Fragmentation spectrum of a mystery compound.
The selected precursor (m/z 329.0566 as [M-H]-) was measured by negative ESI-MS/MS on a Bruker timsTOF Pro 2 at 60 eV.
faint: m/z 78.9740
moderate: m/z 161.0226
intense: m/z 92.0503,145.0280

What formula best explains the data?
C14H13F3N2O2S
Molecular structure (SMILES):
O=S(=O)(NCCc1ccccn1)c1ccc(C(F)(F)F)cc1
Title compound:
N-[2-(pyridin-2-yl)ethyl]-4-(trifluoromethyl)benzene-1-sulfonamide
